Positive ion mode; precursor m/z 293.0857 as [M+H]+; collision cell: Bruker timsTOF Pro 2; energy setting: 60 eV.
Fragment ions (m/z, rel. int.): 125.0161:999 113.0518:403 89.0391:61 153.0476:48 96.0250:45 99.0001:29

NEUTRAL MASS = 292.0779
FRAGMENTS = 113.0518 C5H6FN2+; 96.0250 C5H3FN+
FORMULA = C15H14ClFN2O
SMILES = CC(C)(C(=O)Nc1ccncc1F)c1ccc(Cl)cc1
NAME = 2-(4-chlorophenyl)-N-(3-fluoropyridin-4-yl)-2-methylpropanamide
